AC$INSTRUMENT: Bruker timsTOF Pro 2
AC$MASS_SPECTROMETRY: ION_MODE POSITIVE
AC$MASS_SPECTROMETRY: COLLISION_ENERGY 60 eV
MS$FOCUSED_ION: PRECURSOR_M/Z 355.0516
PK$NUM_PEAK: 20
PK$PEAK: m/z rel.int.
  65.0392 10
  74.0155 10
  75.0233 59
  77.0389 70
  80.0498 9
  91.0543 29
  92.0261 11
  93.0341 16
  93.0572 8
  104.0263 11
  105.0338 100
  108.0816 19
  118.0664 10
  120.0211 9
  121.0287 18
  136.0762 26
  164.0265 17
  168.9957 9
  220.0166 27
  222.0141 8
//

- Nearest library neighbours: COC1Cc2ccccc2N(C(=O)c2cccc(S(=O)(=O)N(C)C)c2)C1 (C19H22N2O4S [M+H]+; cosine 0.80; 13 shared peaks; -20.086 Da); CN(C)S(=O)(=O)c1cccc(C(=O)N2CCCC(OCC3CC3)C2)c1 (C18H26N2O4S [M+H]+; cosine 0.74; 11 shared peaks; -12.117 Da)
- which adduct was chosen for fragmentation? [M+H]+
- Chemical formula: C15H15ClN2O4S
- Assign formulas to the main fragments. 121.0287 C7H5O2+; 105.0338 C7H5O+; 93.0341 C6H5O+; 77.0389 C6H5+; 75.0233 C6H3+
- Determine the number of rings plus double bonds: 9
- Which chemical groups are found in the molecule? amide; phenol; sulfonamide; benzene ring; aryl chloride
- Tentative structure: CCNS(=O)(=O)c1cccc(C(=O)Nc2cccc(Cl)c2O)c1
